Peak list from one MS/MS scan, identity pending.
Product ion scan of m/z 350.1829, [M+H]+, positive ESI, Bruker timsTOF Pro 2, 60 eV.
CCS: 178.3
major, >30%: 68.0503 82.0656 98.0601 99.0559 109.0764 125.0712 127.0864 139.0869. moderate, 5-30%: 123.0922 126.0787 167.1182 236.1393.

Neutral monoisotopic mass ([M+H]+): 350.1829 - 1.0073 = 349.1756 Da
33 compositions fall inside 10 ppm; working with C16H23N5O4 (+1.8 ppm; RDBE 8).
Sub-formulas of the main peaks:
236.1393 C12H18N3O2+, loss of C4H6N2O2
139.0869 C7H11N2O+, loss of C9H13N3O3
127.0864 C6H11N2O+, loss of C10H13N3O3
125.0712 C6H9N2O+, loss of C10H15N3O3
109.0764 C6H9N2+, loss of C10H15N3O4
99.0559 C4H7N2O+, loss of C12H17N3O3
98.0601 C5H8NO+, loss of C11H16N4O3
82.0656 C5H8N+, loss of C11H16N4O4
68.0503 C4H6N+, loss of C12H18N4O4
Product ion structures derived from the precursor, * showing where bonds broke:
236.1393 *C1CN(C(=O)COc2c(C)nn(C)c2C)CC1*
139.0869 *COc1c(C)nn(C)c1C
127.0864 *Oc1c(C)nn(C)c1C
125.0712 *Oc1c(C)nn(C)c1C
What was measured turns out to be Cc1nn(C)c(C)c1OCC(=O)N1CC(O)C(Oc2cnn(C)c2)C1, i.e. C16H23N5O4.
